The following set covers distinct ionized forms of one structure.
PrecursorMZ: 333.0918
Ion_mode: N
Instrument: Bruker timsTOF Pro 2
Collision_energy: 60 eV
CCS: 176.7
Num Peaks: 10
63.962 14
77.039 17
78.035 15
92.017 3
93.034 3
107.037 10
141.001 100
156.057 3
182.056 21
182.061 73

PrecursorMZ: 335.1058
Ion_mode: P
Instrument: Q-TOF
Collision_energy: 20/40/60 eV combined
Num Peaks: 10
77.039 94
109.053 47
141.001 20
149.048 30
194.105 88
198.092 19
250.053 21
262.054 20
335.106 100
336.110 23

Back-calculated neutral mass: 334.0991 from 333.0918 as [M-H]-; 334.0985 from 335.1058 as [M+H]+.
1. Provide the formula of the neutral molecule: C16H18N2O4S
2. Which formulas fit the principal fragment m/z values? from the [M+H]+ precursor, 250.053 C12H12NO3S+, 194.105 C10H14N2O2+, 149.048 C8H7NO2+, 109.053 C6H7NO+, 77.039 C6H5+
3. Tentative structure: CCNC(=O)COc1cccc(NS(=O)(=O)c2ccccc2)c1
